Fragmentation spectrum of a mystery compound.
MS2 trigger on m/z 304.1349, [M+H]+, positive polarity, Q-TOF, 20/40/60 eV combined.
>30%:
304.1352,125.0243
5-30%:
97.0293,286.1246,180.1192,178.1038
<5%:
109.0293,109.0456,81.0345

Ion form [M+H]+; neutral M computed as 304.1349 - 1.0073 = 303.1276.
Searched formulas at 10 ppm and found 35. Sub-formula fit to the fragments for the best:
C17H18FNO3 +1.8 ppm, 100%
C14H19F2NO4 -1.9 ppm, 100%
C12H19ClFN5O +4.6 ppm, 100%
C11H19FN5O2P +5.2 ppm, 100%
Fragment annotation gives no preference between C17H18FNO3 and C14H19F2NO4; C17H18FNO3 is the formula (+1.8 ppm, RDBE 9).
Main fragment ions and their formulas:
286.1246 C17H17FNO2+, loss of water (H2O)
180.1192 C11H15FN+, loss of C6H4O3
178.1038 C11H13FN+, loss of C6H6O3
125.0243 C6H5O3+, loss of C11H14FN
109.0456 C7H6F+, loss of C10H13NO3; fluorobenzyl
Structure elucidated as c1cc(F)ccc1CC1CCN(Cc2occc2C(=O)O)C1; its formula is C17H18FNO3.
